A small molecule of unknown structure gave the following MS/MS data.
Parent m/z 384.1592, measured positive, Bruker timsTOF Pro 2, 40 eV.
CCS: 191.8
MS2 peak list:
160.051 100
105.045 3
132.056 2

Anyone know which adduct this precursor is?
[M+H]+
Molecular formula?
C20H22ClN5O
Q: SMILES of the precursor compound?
Cc1ccc(Cl)cc1N1CCC(CNC(=O)c2c(C)nn3cccnc23)C1
